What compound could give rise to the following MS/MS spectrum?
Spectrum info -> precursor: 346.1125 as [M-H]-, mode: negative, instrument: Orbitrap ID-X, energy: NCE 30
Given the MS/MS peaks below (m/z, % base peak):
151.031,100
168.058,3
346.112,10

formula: C16H15F2N5O2
smiles: Fc1ccc2nc(N3CCN(c4nc(C)c(F)c(=O)[nH]4)CC3)oc2c1
